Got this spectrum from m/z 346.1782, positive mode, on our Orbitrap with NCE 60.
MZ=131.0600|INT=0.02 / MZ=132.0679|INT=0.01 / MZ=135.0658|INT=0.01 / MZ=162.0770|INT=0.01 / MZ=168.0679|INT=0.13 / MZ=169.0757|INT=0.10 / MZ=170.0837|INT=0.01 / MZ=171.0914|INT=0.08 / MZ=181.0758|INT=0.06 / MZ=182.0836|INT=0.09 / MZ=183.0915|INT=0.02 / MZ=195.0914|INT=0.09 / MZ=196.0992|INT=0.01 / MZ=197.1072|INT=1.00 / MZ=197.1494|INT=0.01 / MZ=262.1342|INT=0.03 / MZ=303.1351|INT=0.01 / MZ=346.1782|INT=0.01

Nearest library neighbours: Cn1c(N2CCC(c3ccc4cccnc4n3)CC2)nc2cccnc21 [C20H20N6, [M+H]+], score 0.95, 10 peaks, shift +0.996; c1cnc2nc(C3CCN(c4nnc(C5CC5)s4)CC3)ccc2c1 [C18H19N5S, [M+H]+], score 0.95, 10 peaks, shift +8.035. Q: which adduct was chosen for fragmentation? [M+H]+. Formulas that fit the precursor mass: C19H19N7 (+2.1 ppm), C14H29ClFNO5 (-2.6 ppm), C13H21F2N7O2 (-4.5 ppm); 25 CHNOPSFCl formulas within 5 ppm. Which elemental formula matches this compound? C19H19N7. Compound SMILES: Cc1cc(N2CCC(c3ccc4cccnc4n3)CC2)n2ncnc2n1.
